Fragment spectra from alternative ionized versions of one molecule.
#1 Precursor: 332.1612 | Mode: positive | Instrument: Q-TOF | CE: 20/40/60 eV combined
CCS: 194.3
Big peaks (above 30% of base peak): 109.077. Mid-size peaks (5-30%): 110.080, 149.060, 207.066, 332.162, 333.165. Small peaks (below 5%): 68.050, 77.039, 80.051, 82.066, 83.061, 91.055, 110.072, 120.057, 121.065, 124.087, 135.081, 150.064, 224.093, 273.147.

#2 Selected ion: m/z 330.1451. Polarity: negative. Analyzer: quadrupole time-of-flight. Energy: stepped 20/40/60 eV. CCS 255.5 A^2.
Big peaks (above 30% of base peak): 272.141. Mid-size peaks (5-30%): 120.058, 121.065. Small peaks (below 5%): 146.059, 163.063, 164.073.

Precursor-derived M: 331.1539 from 332.1612 as [M+H]+; 331.1524 from 330.1451 as [M-H]-.
formula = C17H21N3O4
fragments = from the [M-H]- precursor, 272.141 C15H18N3O2-; 121.065 C8H9O-; 120.058 C6H6N3-
smiles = Cc1cc(C(=O)NC(C)c2cnn(C)c2)cc(C)c1OCC(=O)O
